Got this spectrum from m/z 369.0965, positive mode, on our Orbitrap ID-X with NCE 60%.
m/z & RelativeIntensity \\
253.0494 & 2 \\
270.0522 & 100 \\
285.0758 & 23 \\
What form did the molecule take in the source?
[M+H]+
Neutral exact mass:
368.0896
Molecular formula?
C20H16O7
What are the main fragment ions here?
285.0758 C16H13O5+
Notes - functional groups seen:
ester; methoxy; benzene ring
Annotated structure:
COc1c(OC(C)=O)cc(OC(C)=O)c2c(=O)cc(-c3ccccc3)oc12
What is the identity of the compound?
5,7-Diacetoxy-8-methoxyflavone
